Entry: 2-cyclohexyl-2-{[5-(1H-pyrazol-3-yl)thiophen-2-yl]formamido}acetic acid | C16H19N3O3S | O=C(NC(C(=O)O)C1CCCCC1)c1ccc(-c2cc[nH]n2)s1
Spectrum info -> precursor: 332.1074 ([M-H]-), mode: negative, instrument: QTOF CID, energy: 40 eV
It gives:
91.0306(0.078)
115.0301(0.081)
121.0116(0.119)
122.0061(0.020)
149.0181(1.000) C7H5N2S-
205.0290(0.020)
245.1108(0.023)
254.1306(0.043)
CCS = 187.3
